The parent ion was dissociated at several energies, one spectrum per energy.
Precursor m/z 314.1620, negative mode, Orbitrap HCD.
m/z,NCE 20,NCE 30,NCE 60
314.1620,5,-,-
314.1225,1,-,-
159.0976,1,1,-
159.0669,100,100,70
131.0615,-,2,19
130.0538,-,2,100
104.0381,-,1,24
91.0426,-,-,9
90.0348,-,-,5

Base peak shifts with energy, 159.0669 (C8H7N4-) first, then 130.0538 (C8H6N2-) at the top of the ramp.
Question: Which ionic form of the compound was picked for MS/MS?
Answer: [M-H]-
Question: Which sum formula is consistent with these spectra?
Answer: C16H21N5O2
Question: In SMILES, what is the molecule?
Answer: COCCC1(CNC(=O)Nc2cccc(-n3ccnn3)c2)CC1
